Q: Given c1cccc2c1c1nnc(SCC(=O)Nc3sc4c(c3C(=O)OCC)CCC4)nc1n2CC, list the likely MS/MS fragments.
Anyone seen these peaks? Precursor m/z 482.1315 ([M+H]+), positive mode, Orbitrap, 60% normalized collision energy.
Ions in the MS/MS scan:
mz,intensity,formula
79.0208,35,
151.0750,23,
152.0784,13,
243.0698,100,C12H11N4S+
271.0650,26,C13H11N4OS+
